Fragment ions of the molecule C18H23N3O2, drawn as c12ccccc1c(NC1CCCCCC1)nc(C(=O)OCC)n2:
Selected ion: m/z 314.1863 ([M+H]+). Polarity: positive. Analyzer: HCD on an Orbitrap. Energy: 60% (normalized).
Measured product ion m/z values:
55.0540;31
97.1008;11
144.0552;91
146.0709;25
162.0657;100
